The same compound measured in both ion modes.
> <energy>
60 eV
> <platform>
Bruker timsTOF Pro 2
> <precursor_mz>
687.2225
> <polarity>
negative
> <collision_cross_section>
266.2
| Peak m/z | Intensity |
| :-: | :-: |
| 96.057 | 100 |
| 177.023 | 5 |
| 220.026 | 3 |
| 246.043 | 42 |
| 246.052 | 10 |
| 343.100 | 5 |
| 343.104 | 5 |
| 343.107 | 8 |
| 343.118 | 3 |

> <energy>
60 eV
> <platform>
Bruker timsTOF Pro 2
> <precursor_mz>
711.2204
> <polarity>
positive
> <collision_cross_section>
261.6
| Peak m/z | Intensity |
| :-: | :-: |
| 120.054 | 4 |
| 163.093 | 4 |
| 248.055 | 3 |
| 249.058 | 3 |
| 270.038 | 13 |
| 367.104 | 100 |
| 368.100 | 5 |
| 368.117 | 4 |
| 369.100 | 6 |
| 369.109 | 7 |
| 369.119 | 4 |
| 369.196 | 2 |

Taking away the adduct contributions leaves 344.1149 from 687.2225 as [2M-H]-; 344.1156 from 711.2204 as [2M+Na]+.
1. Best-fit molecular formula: C16H17ClN6O
2. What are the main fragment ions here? from the [2M-H]- precursor, 343.107 C16H16ClN6O-; 246.043 C12H9ClN3O-; 177.023 C9H6ClN2-; 96.057 C4H6N3-
3. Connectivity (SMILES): CCc1nncn1CCNC(=O)c1cc(-c2ccccc2Cl)[nH]n1
4. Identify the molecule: 5-(2-chlorophenyl)-N-[2-(3-ethyl-4H-1,2,4-triazol-4-yl)ethyl]-1H-pyrazole-3-carboxamide
